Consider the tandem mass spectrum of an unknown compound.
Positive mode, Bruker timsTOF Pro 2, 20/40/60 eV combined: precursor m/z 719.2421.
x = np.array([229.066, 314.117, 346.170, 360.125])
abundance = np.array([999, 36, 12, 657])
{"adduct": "[2M+H]+", "formula": "C19H18FNO5", "name": "4-{3-fluoro-4'-methoxy-[1,1'-biphenyl]-4-carbonyl}morpholine-2-carboxylic acid", "smiles": "COc1ccc(-c2ccc(C(=O)N3CCOC(C(=O)O)C3)c(F)c2)cc1"}
